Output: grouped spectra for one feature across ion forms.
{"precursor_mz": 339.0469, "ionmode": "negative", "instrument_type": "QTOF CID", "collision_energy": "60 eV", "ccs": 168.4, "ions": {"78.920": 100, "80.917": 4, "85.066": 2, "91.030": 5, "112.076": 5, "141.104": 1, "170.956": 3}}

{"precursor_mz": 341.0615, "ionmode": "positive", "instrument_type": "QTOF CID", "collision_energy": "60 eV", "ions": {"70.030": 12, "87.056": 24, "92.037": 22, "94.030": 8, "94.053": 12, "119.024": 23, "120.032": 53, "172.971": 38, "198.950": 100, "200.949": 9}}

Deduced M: 340.0542 from 339.0469 as [M-H]-, 340.0542 from 341.0615 as [M+H]+.
{"formula": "C13H17BrN4O2", "fragments": "from the [M-H]- precursor, 170.956 C5H4BrN2-, 112.076 C6H10NO-, 91.030 C5H3N2-, 78.920 Br-", "smiles": "CC(C)C1C(=O)NCCN1C(=O)Nc1ccncc1Br"}
